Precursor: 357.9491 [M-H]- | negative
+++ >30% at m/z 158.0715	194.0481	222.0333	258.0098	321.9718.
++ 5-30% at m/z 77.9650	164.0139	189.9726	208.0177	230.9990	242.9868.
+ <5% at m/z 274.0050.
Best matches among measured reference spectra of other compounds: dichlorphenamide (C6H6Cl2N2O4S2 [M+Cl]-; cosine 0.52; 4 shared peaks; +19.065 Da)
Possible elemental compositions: C8H11ClN3O5PS2 (-0.7 ppm), C9H11Cl2N3O4S2 (-1.2 ppm), C8H6Cl2F2N5O3P (+2.9 ppm), C11H6Cl2F3NO5 (-3.2 ppm), C8H9Cl2FN5O2PS (-3.3 ppm); 47 CHNOPSFCl formulas within 5 ppm
What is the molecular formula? C9H11Cl2N3O4S2
For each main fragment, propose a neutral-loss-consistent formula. 321.9718 C9H9ClN3O4S2-; 258.0098 C9H9ClN3O2S-; 222.0333 C9H8N3O2S-; 208.0177 C8H6N3O2S-; 189.9726 C6H5ClNO2S-
Which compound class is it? Thiadiazines / Benzothiadiazines
Can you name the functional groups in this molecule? aniline nitrogen, sulfonamide, benzene ring, aryl chloride
So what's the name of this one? methyclothiazide
What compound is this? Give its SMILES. CN1C(CCl)Nc2cc(Cl)c(S(N)(=O)=O)cc2S1(=O)=O
Instrument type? Orbitrap ID-X
CE: NCE 30%
